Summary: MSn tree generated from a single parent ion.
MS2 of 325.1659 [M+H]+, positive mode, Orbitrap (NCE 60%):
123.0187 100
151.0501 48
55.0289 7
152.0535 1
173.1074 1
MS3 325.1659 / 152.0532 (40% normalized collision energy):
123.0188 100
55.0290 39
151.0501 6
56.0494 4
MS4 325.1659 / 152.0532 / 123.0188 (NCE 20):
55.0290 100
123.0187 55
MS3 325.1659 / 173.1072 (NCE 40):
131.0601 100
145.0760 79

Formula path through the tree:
C18H21N4O2+, minus C7H8N2O2 gives C11H13N2+
FORMULA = C18H20N4O2
SMILES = O=C(c1cnn2c1OCCC2)N1CCN(C2CC2)c2ccccc21
